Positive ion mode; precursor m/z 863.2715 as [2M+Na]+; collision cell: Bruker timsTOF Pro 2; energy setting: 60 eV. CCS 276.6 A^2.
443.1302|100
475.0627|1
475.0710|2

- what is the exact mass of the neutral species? 420.1409
- Which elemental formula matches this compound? C20H19F3N4O3
